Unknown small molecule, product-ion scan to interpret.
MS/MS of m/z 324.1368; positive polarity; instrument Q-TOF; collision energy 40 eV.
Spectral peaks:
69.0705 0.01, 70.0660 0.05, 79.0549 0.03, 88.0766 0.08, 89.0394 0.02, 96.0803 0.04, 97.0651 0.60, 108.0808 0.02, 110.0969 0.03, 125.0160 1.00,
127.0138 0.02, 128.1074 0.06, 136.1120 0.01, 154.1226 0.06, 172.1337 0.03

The [M+H]+ assignment implies a neutral mass of 324.1368 - 1.0073 = 323.1295 Da.
41 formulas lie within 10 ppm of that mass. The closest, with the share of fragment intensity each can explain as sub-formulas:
C17H22ClNO3 +2.2 ppm, 99%
C15H21N3O3S -2.6 ppm, 100%
C15H18FN3O4 +4.3 ppm, 100%
Fragment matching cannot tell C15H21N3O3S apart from C17H22ClNO3; the correct formula is C17H22ClNO3 (+2.2 ppm, RDBE 7).
With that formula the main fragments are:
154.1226 C9H16NO+, loss of C8H7ClO2
128.1074 C7H14NO+, loss of C10H9ClO2
125.0160 C7H6Cl+, loss of C10H17NO3; chlorobenzyl
110.0969 C7H12N+, loss of C10H11ClO3
97.0651 C6H9O+, loss of C11H14ClNO2
96.0803 C6H10N+, loss of C11H13ClO3
88.0766 C4H10NO+, loss of C13H13ClO2
70.0660 C4H8N+, loss of C13H15ClO3
Fragment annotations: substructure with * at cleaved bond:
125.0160 *Cc1ccccc1Cl
97.0651 *CC1(*)CCOC1C
Verdict: 2-(2-chlorophenyl)-1-{1,7-dimethyl-2,6-dioxa-9-azaspiro[4.5]decan-9-yl}ethan-1-one, formula C17H22ClNO3, SMILES CC1CN(C(=O)Cc2ccccc2Cl)CC2(CCOC2C)O1.
